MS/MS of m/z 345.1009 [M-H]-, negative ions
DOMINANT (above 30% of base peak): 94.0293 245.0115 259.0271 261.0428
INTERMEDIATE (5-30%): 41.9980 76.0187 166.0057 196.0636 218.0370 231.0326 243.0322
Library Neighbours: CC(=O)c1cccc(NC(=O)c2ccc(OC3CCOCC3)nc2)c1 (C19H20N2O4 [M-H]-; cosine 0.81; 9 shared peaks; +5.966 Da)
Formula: C18H19ClN2O3
Precursor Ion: C18H18ClN2O3-
Diagnostic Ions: 41.9980 = cyanate
Smiles: Cc1ccc(Cl)cc1NC(=O)c1ccc(OC2CCOCC2)nc1
Instrument: Orbitrap ID-X
Collision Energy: 60% (normalized)
